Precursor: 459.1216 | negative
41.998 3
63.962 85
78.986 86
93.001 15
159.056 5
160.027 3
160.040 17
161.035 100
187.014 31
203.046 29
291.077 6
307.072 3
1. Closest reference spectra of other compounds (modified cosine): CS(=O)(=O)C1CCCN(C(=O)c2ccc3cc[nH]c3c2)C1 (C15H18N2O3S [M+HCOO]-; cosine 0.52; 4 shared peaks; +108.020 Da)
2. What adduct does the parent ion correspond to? [M-H]-
3. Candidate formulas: C15H27ClF2N6O2S2 (-1.0 ppm), C14H25FN4O10S (+2.9 ppm), C22H24N2O7S (-3.4 ppm), C13H26FN6O7PS (-3.6 ppm), C16H14F6N10 (-4.0 ppm); 174 CHNOPSFCl formulas within 5 ppm
4. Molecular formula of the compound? C22H24N2O7S
5. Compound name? Apremilast
6. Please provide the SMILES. CCOc1cc(C(CS(C)(=O)=O)N2C(=O)c3cccc(NC(C)=O)c3C2=O)ccc1OC
7. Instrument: Orbitrap ID-X
8. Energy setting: NCE 60
